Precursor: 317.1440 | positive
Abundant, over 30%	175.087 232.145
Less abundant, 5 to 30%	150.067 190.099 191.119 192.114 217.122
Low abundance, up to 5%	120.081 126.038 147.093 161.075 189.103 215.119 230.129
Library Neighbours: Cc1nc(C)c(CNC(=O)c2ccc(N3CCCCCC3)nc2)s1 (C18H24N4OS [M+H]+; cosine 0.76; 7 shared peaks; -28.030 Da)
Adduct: [M+H]+
Candidate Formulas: C11H24O10 (-0.7 ppm), C10H19F3N4O4 (+2.8 ppm), C16H20N4OS (+3.0 ppm), C8H16F4N8O (-5.1 ppm), C12H26ClFN2O2S (-6.4 ppm); 42 CHNOPSFCl formulas within 10 ppm
Formula: C16H20N4OS
Fragments: 232.145 C13H18N3O+, 217.122 C12H15N3O+, 192.114 C10H14N3O+, 190.099 C10H12N3O+, 175.087 C10H11N2O+, 150.067 C7H8N3O+, 147.093 C9H11N2+
Smiles: CC(C)(NC(=O)c1ccc(N2CCCC2)nc1)c1nccs1
Instrument: Bruker timsTOF Pro 2
Collision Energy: 40 eV
Ccs: 182.7
